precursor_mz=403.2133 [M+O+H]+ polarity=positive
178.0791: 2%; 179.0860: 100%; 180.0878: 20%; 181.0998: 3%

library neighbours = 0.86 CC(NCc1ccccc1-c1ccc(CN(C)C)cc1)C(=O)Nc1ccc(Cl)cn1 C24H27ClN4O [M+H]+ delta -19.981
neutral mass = 386.2107
candidate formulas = C24H26N4O (+1.2 ppm), C21H27FN4O2 (-1.8 ppm), C15H35ClN4O3S (-1.9 ppm), C11H31ClN10OS (+5.1 ppm), C15H29F3N4O4 (-7.7 ppm); 64 CHNOPSFCl formulas within 10 ppm
formula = C24H26N4O
smiles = Cc1cnc(C(=O)NCc2ccccc2-c2ccc(CN3CCCC3)cc2)cn1
instrument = Bruker timsTOF Pro 2
collision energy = 40 eV
ccs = 197.0
